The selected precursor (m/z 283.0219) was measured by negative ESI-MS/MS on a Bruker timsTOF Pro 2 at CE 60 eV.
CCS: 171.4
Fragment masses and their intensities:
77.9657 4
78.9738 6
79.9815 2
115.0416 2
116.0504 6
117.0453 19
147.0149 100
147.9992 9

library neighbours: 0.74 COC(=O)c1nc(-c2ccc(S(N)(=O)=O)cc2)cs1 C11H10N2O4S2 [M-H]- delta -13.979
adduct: [M-H]-
candidate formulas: C11H12N2O3S2 (+0.9 ppm), C6H7F3N6O2S (-4.1 ppm), C9H17O4PS2 (-5.0 ppm), C8H11ClF2N4OS (-6.5 ppm), C9H3F3N6O2 (+7.8 ppm); 58 CHNOPSFCl formulas within 10 ppm
formula: C11H12N2O3S2
smiles: COCc1nc(-c2ccc(S(N)(=O)=O)cc2)cs1
